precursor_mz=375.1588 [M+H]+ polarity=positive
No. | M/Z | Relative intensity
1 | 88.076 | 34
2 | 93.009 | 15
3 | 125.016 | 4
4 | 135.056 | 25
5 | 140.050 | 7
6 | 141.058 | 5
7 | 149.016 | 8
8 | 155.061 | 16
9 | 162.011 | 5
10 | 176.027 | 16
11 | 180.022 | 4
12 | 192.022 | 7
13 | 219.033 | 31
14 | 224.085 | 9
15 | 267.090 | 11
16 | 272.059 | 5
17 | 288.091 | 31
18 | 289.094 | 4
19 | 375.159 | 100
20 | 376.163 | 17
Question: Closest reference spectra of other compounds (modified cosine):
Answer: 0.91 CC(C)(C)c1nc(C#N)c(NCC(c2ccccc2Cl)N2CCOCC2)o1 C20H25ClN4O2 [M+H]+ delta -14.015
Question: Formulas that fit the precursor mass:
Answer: C16H32ClFO2S2 (-0.3 ppm), C19H23ClN4O2 (+1.5 ppm), C19H22F4O3 (+2.7 ppm), C11H28Cl2N8S (-5.2 ppm), C14H23FN6O3S (-5.7 ppm); 103 CHNOPSFCl formulas within 10 ppm
Question: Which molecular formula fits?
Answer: C19H23ClN4O2
Question: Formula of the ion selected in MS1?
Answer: C19H24ClN4O2+
Question: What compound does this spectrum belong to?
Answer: 5-{[2-(2-chlorophenyl)-2-(morpholin-4-yl)ethyl]amino}-2-(propan-2-yl)-1,3-oxazole-4-carbonitrile
Question: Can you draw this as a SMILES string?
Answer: CC(C)c1nc(C#N)c(NCC(c2ccccc2Cl)N2CCOCC2)o1
Question: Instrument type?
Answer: Bruker timsTOF Pro 2
Question: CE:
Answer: stepped 20/40/60 eV
Question: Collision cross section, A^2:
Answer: 188.4
